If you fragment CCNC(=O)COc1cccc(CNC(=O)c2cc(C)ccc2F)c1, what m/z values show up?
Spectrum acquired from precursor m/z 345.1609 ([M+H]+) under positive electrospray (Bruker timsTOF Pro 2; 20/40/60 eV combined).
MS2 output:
Ion m/z,int
77.0389,10
79.0546,3
91.0547,29
93.0701,11
107.0496,35
109.0452,8
121.0653,34
135.0811,2
137.0405,26
149.0601,2
192.1032,100
345.1621,7
Ion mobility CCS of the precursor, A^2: 173.1
